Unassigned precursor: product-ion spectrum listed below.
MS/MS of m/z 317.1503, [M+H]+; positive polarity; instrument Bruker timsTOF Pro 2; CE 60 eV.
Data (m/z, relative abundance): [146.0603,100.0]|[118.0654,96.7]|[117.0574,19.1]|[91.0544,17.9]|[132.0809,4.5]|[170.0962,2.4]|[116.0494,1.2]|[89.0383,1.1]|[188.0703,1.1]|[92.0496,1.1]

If [M+H]+ is correct, the neutral compound is 317.1503 - 1.0073 = 316.1430 Da.
Candidates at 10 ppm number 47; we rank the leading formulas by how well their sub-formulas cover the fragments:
C10H20N8O2S +0.1 ppm, 100%
C18H16N6 -2.0 ppm, 100%
C17H20N2O4 +2.3 ppm, 100%
C17H21ClN4 -7.8 ppm, 100%
NOTE: C17H20N2O4 and C18H16N6 tie on coverage -> reporting C17H20N2O4 (+2.3 ppm, RDBE 9)
The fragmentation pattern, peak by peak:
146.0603 C9H8NO+, loss of C8H13NO3
132.0809 C9H10N+, loss of C8H11NO4
118.0654 C8H8N+, loss of C9H13NO4
117.0574 C8H7N+, loss of C9H14NO4
91.0544 C7H7+, loss of C10H14N2O4; benzyl/tropylium
Which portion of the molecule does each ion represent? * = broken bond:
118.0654 *c1ccc2c(c1)CCN2*
117.0574 *c1ccc2c(c1)CCN2*
So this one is methyl 1-(1-acetyl-2,3-dihydro-1H-indole-5-carbonyl)pyrrolidine-2-carboxylate, C17H20N2O4, with SMILES COC(=O)C1CCCN1C(=O)c1ccc2c(c1)CCN2C(C)=O.
